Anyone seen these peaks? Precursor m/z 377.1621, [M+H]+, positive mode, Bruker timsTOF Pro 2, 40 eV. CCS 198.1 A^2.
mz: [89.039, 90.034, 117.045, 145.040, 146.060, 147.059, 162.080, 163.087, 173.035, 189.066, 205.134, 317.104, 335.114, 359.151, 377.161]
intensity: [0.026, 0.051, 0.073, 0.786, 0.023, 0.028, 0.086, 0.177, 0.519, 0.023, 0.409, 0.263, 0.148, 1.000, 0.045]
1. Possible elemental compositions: C18H21FN4O4 (+0.4 ppm), C15H25ClF4N2O2 (+2.0 ppm), C21H20N4O3 (+3.4 ppm), C13H24N6O5S (+5.1 ppm), C12H28N2O9S (+8.7 ppm); 103 CHNOPSFCl formulas within 10 ppm
2. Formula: C21H20N4O3
3. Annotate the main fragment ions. 359.151 C21H19N4O2+, 335.114 C18H15N4O3+, 317.104 C18H13N4O2+, 205.134 C12H17N2O+, 173.035 C9H5N2O2+, 163.087 C9H11N2O+, 162.080 C9H10N2O+, 145.040 C8H5N2O+
4. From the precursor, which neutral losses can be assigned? H2O (water) to 359.151; C3H6 (propene) to 335.114
5. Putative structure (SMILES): CCCN1C(=O)CCc2cc(NC(=O)c3n[nH]c4ccccc4c3=O)ccc21
